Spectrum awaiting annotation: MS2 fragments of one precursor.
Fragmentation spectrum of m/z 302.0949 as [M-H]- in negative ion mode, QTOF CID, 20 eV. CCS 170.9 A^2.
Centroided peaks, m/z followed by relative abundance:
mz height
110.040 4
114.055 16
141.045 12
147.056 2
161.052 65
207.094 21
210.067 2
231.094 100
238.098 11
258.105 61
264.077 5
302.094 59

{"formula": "C15H14FN3O3", "smiles": "c1nn(-c2ccccc2F)cc1C(=O)N1CCCC1C(=O)O"}
